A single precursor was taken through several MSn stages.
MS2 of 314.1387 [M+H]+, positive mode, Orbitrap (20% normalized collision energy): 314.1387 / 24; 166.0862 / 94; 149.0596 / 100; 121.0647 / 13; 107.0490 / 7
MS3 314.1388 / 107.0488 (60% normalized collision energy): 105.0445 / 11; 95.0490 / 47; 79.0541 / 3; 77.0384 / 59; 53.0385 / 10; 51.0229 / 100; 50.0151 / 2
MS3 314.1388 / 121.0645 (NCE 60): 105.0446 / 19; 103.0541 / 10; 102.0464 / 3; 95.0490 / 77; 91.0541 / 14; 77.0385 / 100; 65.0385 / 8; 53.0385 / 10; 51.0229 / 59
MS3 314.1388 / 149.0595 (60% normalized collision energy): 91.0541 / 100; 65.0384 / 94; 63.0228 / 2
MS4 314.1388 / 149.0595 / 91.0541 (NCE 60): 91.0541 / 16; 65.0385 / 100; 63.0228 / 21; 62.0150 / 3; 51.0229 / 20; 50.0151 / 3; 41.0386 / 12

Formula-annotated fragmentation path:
C18H20NO4+, minus C11H13NO3 gives C7H7O+
C18H20NO4+, minus C10H11NO3 gives C8H9O+
C18H20NO4+, minus C9H11NO2 gives C9H9O2+, minus C2H2O2 gives C7H7+
{"formula": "C18H19NO4", "smiles": "O=C(NCCc1ccc2c(c1)OCO2)c1ccccc1CCO"}
